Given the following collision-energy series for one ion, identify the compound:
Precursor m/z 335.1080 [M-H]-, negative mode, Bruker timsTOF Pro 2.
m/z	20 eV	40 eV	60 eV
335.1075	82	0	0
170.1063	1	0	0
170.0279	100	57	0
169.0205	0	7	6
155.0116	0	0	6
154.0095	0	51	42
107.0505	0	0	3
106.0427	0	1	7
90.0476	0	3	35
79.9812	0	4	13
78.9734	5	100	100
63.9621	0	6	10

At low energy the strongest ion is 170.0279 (C7H8NO2S-), but at high energy 78.9734 (HNO2S-) outgrows it.
1. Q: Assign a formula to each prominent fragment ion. 170.0279 C7H8NO2S-, 154.0095 C7H6O2S-, 90.0476 C7H6-, 79.9812 H2NO2S-, 78.9734 HNO2S-
2. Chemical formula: C16H20N2O4S
3. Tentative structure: Cc1oc(C)c(C(=O)NCCc2ccc(S(N)(=O)=O)cc2)c1C
